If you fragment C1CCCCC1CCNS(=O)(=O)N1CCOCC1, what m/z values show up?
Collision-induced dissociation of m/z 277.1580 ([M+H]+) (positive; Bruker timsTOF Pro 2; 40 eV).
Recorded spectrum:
67.054 2.2 "C5H7+", 69.070 10.7 "C5H9+", 70.066 8.5 "C4H8N+", 81.071 3.8 "C6H9+", 82.065 3.2 "C5H8N+", 83.085 3.5 "C6H11+", 84.045 23.7 "C4H6NO+", 86.060 70.2 "C4H8NO+", 87.068 26.6 "C4H9NO+", 88.076 100.0 "C4H10NO+", 109.102 7.0 "C8H13+", 111.118 4.0 "C8H15+", 150.023 10.6 "C4H8NO3S+"
